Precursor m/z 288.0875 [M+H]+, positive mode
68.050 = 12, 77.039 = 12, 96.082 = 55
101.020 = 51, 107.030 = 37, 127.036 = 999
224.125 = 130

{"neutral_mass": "287.0792", "formula": "C13H15F2NO2S", "fragments": "127.036 C7H5F2+; 107.030 C7H4F+; 96.082 C6H10N+", "smiles": "O=S(=O)(Cc1c(F)cccc1F)N1CC2CCC1C2", "instrument": "Bruker timsTOF Pro 2", "collision_energy": "20/40/60 eV combined"}
